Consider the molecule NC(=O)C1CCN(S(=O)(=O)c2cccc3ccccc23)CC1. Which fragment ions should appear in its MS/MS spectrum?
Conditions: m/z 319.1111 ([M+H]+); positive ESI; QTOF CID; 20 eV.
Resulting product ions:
m/z = 82.0656 | height = 3 | ann = C5H8N+
m/z = 126.0552 | height = 3
m/z = 127.0547 | height = 7 | ann = C10H7+
m/z = 191.0165 | height = 15 | ann = C10H7O2S+
m/z = 220.0434 | height = 42 | ann = C11H10NO2S+
m/z = 222.0409 | height = 4
m/z = 274.0904 | height = 100 | ann = C15H16NO2S+
m/z = 276.0890 | height = 7
m/z = 302.0852 | height = 65 | ann = C16H16NO3S+
m/z = 304.0846 | height = 6
m/z = 319.1113 | height = 11 | ann = C16H19N2O3S+
CCS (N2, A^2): 166.4
